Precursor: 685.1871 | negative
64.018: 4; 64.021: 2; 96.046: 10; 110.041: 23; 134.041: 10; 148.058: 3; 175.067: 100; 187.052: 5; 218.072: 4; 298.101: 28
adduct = [2M-H]-
formula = C17H14FN3O4
precursor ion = C34H27F2N6O8-
groups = carboxylic acid; amide; benzene ring; furan; pyrazole; aryl fluoride
smiles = Cc1c(C(=O)NCc2ccc(C(=O)O)o2)cnn1-c1ccc(F)cc1
name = 5-({[1-(4-fluorophenyl)-5-methyl-1H-pyrazol-4-yl]formamido}methyl)furan-2-carboxylic acid
instrument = Bruker timsTOF Pro 2
collision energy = 60 eV
ccs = 248.1
